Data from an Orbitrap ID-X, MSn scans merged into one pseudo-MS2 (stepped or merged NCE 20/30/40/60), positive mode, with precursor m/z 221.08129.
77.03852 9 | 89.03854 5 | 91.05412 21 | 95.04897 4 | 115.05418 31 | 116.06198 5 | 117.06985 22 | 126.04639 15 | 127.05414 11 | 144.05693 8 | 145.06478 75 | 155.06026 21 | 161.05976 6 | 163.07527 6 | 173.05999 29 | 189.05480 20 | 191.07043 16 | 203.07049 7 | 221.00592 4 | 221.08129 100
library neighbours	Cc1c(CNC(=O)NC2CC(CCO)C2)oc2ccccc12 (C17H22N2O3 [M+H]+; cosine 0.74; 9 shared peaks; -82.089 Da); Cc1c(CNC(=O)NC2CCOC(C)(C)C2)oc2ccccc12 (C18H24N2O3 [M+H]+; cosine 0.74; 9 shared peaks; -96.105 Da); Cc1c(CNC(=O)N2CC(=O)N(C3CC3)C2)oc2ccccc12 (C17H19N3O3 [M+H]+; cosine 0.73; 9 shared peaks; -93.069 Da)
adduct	[M+H-H2O]+
candidate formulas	C13H18S2 (-1.7 ppm), C12H14O5 (+1.9 ppm), C10H16F2O2S (+2.8 ppm), C9H15FO6 (-2.9 ppm); 7 CHNOPSFCl formulas within 5 ppm
formula	C12H14O5
fragments	173.05999 C11H9O2+, 145.06478 C10H9O+, 91.05412 C7H7+
diagnostic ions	91.05412 = benzyl/tropylium; 77.03852 = phenyl
class	Benzenoids > Tetralins
smiles	COc1cc2c(c(O)c1CO)C(=O)CCC2O
